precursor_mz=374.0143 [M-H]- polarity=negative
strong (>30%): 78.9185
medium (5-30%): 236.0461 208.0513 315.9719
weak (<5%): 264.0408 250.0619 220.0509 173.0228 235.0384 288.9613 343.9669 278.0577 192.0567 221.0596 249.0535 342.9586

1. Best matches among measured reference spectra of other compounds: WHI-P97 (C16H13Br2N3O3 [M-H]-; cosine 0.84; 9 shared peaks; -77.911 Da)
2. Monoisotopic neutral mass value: 375.0219
3. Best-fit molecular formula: C16H14BrN3O3
4. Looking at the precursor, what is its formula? C16H13BrN3O3-
5. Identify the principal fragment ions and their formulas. 315.9719 C13H7BrN3O2-, 250.0619 C14H8N3O2-, 78.9185 Br-
6. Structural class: Diazanaphthalenes / Benzodiazines
7. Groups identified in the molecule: phenol, methoxy, aniline nitrogen, benzene ring, pyrimidine, aryl bromide
8. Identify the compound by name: WHI-P154
9. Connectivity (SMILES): COc1cc2ncnc(Nc3ccc(O)c(Br)c3)c2cc1OC
10. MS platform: Orbitrap ID-X
11. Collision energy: NCE 60%
